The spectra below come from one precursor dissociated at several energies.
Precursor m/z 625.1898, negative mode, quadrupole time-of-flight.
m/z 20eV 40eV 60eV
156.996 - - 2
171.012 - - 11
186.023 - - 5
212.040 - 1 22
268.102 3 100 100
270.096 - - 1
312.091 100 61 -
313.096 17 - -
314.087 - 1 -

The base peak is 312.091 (C14H18NO5S-) when the collision energy is low and 268.102 (C13H18NO3S-) when it is high.
ADDUCT: [2M-H]-
FRAGMENTS: 312.091 C14H18NO5S-, 268.102 C13H18NO3S-, 212.040 C9H10NO3S-, 171.012 C7H7O3S-
FORMULA: C14H19NO5S
SMILES: COc1cccc(S(=O)(=O)N2CC(C(=O)O)CCC2C)c1
